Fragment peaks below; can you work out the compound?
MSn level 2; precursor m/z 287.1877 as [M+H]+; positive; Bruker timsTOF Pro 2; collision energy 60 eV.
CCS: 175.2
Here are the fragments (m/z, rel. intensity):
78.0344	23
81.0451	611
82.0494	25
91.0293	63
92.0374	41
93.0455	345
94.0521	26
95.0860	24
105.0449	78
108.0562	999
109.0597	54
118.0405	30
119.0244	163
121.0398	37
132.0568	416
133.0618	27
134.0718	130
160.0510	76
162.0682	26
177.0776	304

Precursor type [M+H]+; M(neutral) = 287.1877 - 1.0073 = 286.1804 Da.
Of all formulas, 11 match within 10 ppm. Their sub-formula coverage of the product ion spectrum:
C13H23FN4O2 -0.3 ppm, 71%
C14H27N2O2P -2.1 ppm, 31%
C16H22N4O +3.7 ppm, 95%
C13H26N4OS -8.1 ppm, 58%
C9H19FN10 +9.1 ppm, 67%
Formula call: C16H22N4O | +3.7 ppm | RDBE 8
Fragments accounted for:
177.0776 C8H9N4O+, loss of C8H14
160.0510 C8H6N3O+, loss of C8H17N
134.0718 C7H8N3+, loss of C9H15NO
132.0568 C7H6N3+, loss of C9H17NO
Conclusion: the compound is Cc1nnc2ccc(C(=O)NC3C(C)CCCC3C)cn12, formula C16H22N4O.
